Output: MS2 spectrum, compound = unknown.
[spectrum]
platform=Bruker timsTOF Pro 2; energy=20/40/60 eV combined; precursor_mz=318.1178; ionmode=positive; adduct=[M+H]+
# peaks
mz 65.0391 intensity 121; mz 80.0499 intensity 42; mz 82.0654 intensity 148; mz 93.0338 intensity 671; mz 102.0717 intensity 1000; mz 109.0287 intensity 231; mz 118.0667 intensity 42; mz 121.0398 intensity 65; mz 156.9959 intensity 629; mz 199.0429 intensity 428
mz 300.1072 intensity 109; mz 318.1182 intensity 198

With [M+H]+ as the ion type, we get M = 318.1178 - 1.0073 = 317.1105.
Q: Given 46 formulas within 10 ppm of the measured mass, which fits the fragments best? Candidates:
C12H14F3N5O2 +1.8 ppm, 82%
C14H20FNO4S +2.6 ppm, 98%
C7H15ClF3N9 +4.5 ppm, 75%
C15H13F2N5O +5.4 ppm, 75%
Most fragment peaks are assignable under C14H20FNO4S, so it is kept (+2.6 ppm, RDBE 5).
Key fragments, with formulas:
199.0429 C9H11O3S+, loss of C5H10FNO
156.9959 C6H5O3S+, loss of C8H16FNO
102.0717 C5H9FN+, loss of C9H12O4S
93.0338 C6H5O+, loss of C8H16FNO3S
82.0654 C5H8N+, loss of C9H13FO4S
Result: [(2S,4S)-4-fluoro-1-[4-(propan-2-yloxy)benzenesulfonyl]pyrrolidin-2-yl]methanol | C14H20FNO4S | CC(C)Oc1ccc(S(=O)(=O)N2CC(F)CC2CO)cc1
